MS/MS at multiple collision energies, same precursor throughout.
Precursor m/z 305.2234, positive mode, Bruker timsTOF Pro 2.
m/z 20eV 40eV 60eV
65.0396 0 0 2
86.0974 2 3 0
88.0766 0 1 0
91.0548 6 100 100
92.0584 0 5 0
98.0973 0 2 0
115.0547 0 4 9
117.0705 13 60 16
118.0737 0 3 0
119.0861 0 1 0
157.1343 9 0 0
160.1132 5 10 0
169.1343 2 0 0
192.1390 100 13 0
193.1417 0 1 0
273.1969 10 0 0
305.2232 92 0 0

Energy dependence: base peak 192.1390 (C12H18NO+) at low CE -> 91.0548 (C7H7+) at high CE.
ADDUCT: [M+H]+
FRAGMENTS: 192.1390 C12H18NO+, 160.1132 C11H14N+, 117.0705 C9H9+, 91.0548 C7H7+
FORMULA: C18H28N2O2
SMILES: C(COC)(Cc1ccccc1)N(C)CC(=O)NC1CCCC1
NAME: N-cyclopentyl-2-[(1-methoxy-3-phenylpropan-2-yl)(methyl)amino]acetamide
